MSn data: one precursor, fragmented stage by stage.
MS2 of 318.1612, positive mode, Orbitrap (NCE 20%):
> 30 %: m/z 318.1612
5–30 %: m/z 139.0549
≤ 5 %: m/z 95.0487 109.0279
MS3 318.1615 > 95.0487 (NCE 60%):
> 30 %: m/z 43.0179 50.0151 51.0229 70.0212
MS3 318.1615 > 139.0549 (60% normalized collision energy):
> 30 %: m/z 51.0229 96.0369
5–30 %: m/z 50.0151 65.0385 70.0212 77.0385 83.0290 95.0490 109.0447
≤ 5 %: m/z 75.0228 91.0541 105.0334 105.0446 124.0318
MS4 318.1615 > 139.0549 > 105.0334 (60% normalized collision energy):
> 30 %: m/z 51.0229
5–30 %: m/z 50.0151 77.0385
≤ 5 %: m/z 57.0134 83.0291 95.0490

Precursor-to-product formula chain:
C17H21FN3O2+ -(C11H14FN3O)-> C6H7O+
C17H21FN3O2+ -(C9H13N3O)-> C8H8FO+ -(CH3F)-> C7H5O+
1. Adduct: [M+H]+
2. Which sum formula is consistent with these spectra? C17H20FN3O2
3. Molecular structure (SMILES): COc1ccc(Cn2cc3c(n2)CC(C)(C)CNC3=O)cc1F
